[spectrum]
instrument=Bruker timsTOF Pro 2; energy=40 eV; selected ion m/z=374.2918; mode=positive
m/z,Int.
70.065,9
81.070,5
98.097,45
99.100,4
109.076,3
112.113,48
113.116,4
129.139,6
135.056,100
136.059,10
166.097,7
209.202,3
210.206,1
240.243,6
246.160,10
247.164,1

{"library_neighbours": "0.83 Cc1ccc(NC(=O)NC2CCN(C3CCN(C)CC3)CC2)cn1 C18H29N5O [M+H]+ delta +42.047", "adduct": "[M+H]+", "formula": "C21H35N5O", "precursor_ion": "C21H36N5O+", "fragments": "246.160 C14H20N3O+, 135.056 C7H7N2O+, 112.113 C7H14N+, 98.097 C6H12N+, 70.065 C4H8N+", "smiles": "Cc1cc(NC(=O)N(C)C2CCCCC2N(C)C2CCN(C)CC2)ccn1"}
